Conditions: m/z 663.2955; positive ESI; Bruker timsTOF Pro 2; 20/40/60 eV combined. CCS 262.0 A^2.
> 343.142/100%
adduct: [2M+Na]+
formula: C20H20N2O2
